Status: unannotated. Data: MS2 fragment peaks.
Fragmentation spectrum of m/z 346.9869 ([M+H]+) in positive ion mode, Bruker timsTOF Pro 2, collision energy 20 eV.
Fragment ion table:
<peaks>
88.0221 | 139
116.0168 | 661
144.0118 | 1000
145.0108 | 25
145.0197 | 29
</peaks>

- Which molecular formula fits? C12H12BrFN2O2S
- Which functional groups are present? amide; lactam; thioether; benzene ring; aryl fluoride; aryl bromide
- Translate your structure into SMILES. c1(F)ccc(Br)c(CNC(=O)CN2CSCC2=O)c1
- What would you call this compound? N-[(2-bromo-5-fluorophenyl)methyl]-2-(4-oxo-1,3-thiazolidin-3-yl)acetamide
